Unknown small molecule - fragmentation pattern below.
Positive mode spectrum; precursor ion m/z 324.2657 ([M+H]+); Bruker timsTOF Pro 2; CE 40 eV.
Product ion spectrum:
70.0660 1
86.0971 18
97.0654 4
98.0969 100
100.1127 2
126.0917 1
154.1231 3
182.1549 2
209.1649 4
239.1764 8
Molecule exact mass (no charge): 323.2573. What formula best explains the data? C18H33N3O2. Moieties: amide, tertiary amine, piperidine. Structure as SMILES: CCN(CC(=O)NCC1(N2CCCCC2)CCOCC1)C1CC1.
